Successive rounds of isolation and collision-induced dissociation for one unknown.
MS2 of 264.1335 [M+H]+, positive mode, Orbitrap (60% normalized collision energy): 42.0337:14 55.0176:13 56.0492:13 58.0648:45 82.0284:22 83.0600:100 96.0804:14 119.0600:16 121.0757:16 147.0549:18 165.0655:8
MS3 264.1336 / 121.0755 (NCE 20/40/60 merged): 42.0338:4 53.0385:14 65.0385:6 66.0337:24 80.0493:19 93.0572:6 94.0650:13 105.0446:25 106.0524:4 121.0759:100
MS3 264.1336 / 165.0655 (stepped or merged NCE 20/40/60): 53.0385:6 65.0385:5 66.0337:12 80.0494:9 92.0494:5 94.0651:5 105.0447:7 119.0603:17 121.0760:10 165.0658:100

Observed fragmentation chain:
C13H18N3O3+, minus C6H9NO3 gives C7H9N2+
C13H18N3O3+, minus C5H9NO gives C8H9N2O2+
FORMULA: C13H17N3O3
SMILES: Cn1nccc1C1C(C(=O)O)CCC(=O)N1C1CC1
